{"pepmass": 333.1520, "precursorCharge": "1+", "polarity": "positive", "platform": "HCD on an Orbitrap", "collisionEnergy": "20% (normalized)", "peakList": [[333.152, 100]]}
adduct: [M+H]+
formula: C17H18F2N4O
